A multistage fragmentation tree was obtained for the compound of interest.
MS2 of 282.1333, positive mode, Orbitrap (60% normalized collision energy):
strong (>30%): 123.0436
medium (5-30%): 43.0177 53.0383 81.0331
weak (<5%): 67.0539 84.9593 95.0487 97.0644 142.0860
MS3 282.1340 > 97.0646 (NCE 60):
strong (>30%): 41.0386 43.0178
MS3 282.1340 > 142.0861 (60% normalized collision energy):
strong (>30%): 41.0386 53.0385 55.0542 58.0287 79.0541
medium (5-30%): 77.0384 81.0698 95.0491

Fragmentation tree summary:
C14H20NO5+ -(C8H11NO4)-> C6H9O+
C14H20NO5+ -(C7H8O3)-> C7H12NO2+
- Anyone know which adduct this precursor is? [M+H]+
- Which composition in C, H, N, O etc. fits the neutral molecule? C14H19NO5
- Deduced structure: Cc1cc(C(=O)NCC2(C(=O)O)CCOCC2)c(C)o1
